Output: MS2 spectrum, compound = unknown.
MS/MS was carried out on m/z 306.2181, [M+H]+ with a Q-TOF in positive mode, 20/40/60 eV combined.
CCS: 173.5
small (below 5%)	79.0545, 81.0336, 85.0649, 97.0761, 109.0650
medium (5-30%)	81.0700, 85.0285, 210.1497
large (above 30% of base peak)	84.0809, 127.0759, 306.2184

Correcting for [M+H]+, the parent compound comes out at 306.2181 - 1.0073 = 305.2108 Da.
9 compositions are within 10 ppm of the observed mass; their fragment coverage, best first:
C17H27N3O2 +1.6 ppm, 100%
C10H24FN9O +6.7 ppm, 100%
C14H28FN3O3 -2.1 ppm, 95%
Coverage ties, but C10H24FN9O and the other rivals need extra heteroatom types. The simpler C17H27N3O2 is right (+1.6 ppm; RDBE 6).
Fragment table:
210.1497 C12H20NO2+, loss of C5H8N2
127.0759 C7H11O2+, loss of C10H17N3
85.0285 C4H5O2+, loss of C13H23N3
84.0809 C5H10N+, loss of C12H18N2O2; tetrahydropyridinium (piperidine type)
81.0700 C6H9+, loss of C11H19N3O2
Fragment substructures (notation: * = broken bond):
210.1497 *C1CCCN(C(=O)CCC2CCCO2)C1
127.0759 *C(=O)CCC1CCCO1
84.0809 *C1CCCN(*)C1
Spectrum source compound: CCc1nccn1C1CCCN(C(=O)CCC2CCCO2)C1, C17H27N3O2.
Remember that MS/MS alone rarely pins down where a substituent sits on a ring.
